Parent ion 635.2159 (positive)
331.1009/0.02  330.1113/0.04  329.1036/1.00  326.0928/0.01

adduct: [2M+Na]+
formula: C14H18N4O2S
instrument: Bruker timsTOF Pro 2
collision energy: 20 eV
ccs: 234.6
